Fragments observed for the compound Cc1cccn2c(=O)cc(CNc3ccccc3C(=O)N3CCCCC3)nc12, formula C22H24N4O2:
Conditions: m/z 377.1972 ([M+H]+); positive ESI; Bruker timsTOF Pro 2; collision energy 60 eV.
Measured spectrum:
Mid (5–30 %) | 119.061 / 120.045 / 132.045 / 133.077 / 219.092 / 234.103 / 236.119 / 246.104 / 274.098
High (> 30 %) | 92.050 / 145.077 / 173.072
CCS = 187.2
